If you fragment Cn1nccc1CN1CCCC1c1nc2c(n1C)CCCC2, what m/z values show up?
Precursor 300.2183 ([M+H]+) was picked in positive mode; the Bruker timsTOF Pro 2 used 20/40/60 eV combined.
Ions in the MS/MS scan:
strong (>30%): 95.0611 [C5H7N2+] 137.1082 [C8H13N2+] 164.1192 [C9H14N3+] 300.2187 [C17H26N5+]
medium (5-30%): 109.0768 [C6H9N2+] 161.1080 [C10H13N2+] 177.1392 [C11H17N2+] 189.1394 [C12H17N2+]
weak (<5%): 79.0548 110.0971 149.1075 [C9H13N2+] 175.1224 [C11H15N2+] 176.1317 [C11H16N2+]
